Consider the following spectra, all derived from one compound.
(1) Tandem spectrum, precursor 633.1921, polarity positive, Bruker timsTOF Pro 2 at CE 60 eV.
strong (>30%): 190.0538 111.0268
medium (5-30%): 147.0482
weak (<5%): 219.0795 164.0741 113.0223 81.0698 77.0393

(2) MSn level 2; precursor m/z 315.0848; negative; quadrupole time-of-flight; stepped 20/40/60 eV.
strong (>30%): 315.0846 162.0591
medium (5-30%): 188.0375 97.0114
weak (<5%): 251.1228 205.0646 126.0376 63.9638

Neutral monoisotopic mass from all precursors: 316.0924 from 633.1921 as [2M+H]+, 316.0921 from 315.0848 as [M-H]-.
formula	C13H20N2O3S2
fragments	from the [2M+H]+ precursor, 190.0538 C7H12NO3S+, 164.0741 C6H14NO2S+, 147.0482 C6H11O2S+, 111.0268 C6H7S+
smiles	Cc1ccsc1CNC(=O)NCC1CCS(=O)(=O)CC1
name	1-[(1,1-dioxo-1lambda6-thian-4-yl)methyl]-3-[(3-methylthiophen-2-yl)methyl]urea
